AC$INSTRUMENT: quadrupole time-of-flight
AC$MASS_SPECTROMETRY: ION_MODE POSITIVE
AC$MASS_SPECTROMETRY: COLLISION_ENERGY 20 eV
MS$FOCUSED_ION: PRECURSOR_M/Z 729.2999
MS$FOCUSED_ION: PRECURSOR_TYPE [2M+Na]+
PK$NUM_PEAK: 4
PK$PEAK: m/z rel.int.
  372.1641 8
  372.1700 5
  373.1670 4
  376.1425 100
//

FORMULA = C20H20FN3O2
